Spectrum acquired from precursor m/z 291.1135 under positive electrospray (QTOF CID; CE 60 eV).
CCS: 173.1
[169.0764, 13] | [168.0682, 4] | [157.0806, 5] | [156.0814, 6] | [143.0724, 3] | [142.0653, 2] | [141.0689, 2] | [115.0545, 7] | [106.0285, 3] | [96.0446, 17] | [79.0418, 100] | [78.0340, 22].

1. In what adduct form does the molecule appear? [M+H]+
2. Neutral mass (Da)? 290.1055
3. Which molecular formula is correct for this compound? C18H14N2O2
4. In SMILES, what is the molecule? O=C(Nc1cccc(Oc2ccccc2)c1)c1ccncc1
5. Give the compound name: N-(3-phenoxyphenyl)pyridine-4-carboxamide
